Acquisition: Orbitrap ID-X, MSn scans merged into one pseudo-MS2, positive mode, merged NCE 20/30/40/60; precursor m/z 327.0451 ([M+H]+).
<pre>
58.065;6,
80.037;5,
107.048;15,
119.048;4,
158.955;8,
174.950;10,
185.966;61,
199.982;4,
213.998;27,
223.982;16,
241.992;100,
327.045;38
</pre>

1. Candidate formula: C12H15BrN4O2
2. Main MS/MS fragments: 241.992 C8H9BrN3O+; 223.982 C8H7BrN3+; 213.998 C7H9BrN3+; 185.966 C5H5BrN3+; 107.048 C5H5N3+
3. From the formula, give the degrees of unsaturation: 7
4. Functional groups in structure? amide; morpholine; pyrimidine; aryl bromide
5. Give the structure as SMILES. O=C(NC1CC1)C1CN(c2ncc(Br)cn2)CCO1
